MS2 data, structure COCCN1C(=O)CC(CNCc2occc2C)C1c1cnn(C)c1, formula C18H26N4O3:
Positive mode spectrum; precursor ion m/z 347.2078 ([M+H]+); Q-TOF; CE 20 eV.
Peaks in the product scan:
Minor (≤ 5 %): 178.0975
Intermediate (5–30 %): 142.0864, 224.1397, 253.1660
Dominant (> 30 %): 95.0495
